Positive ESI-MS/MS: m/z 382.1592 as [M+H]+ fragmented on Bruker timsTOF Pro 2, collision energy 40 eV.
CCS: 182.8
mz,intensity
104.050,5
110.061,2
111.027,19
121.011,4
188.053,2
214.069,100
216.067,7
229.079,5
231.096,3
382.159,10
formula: C21H23N3O2S
smiles: Cc1noc(C)c1CCC(=O)NC1CCCc2nc(-c3ccccc3)sc21
name: 3-(3,5-dimethyl-1,2-oxazol-4-yl)-N-(2-phenyl-4,5,6,7-tetrahydro-1,3-benzothiazol-7-yl)propanamide
